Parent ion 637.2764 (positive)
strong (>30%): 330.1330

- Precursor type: [2M+Na]+
- Which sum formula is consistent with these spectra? C17H17N5O
- Peak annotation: 330.1330 C17H17N5NaO+
- Instrument: Bruker timsTOF Pro 2
- Which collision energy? 40 eV
- CCS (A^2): 238.9
